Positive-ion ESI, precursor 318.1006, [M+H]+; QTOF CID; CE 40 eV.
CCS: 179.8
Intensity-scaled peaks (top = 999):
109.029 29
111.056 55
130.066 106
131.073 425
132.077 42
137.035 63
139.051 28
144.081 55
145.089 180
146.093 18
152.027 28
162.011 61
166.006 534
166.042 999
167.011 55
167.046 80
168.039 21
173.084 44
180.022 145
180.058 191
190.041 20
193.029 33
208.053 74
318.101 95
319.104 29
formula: C16H16ClN3O2
smiles: Cn1nc(C(=O)N2CC(C)(C)c3c(Cl)cccc32)ccc1=O
name: 6-(4-chloro-3,3-dimethyl-2,3-dihydro-1H-indole-1-carbonyl)-2-methyl-2,3-dihydropyridazin-3-one
